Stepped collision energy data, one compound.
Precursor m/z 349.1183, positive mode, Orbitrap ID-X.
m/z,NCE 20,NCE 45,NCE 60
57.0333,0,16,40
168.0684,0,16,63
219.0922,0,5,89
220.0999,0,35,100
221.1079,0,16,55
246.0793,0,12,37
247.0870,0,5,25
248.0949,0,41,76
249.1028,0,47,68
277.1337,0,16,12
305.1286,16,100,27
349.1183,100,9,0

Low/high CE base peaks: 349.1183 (C20H17N2O4+) / 220.0999 (C15H12N2+).
1. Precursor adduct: [M+H]+
2. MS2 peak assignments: 305.1286 C19H17N2O2+; 277.1337 C18H17N2O+; 249.1028 C16H13N2O+; 248.0949 C16H12N2O+; 247.0870 C16H11N2O+; 246.0793 C16H10N2O+; 221.1079 C15H13N2+; 220.0999 C15H12N2+
3. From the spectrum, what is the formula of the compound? C20H16N2O4
4. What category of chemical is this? Alkaloids and derivatives / Camptothecins
5. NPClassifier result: Alkaloids; Tryptophan alkaloids
6. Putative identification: camptothecin
7. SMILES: CCC1(O)C(=O)OCc2c1cc1n(c2=O)Cc2cc3ccccc3nc2-1
